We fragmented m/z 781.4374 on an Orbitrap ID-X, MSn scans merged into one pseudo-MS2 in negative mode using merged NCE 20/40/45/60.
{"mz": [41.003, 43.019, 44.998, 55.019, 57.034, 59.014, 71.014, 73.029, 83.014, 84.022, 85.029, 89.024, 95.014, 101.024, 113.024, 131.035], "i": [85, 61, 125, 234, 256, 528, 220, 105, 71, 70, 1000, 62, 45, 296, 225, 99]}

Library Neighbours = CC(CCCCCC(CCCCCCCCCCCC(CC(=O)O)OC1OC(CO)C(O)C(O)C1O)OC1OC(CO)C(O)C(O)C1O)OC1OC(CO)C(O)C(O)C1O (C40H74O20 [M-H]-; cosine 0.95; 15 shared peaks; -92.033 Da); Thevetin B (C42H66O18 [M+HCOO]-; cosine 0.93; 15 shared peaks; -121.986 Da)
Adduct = [M-H]-
Formula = C41H66O14
Precursor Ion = C41H65O14-
Diagnostic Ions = 113.024 = hexuronic-acid or hexose ring fragment; 59.014 = acetate or sugar cross-ring ion
Smiles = CC(=CCCC(C)C1CC(O)C2(C)C3CCC4C(C)(C)C(OC5OCC(O)C(O)C5OC5OC(CO)C(O)C(O)C5O)CCC45CC35CC(O)C12C)C(=O)O
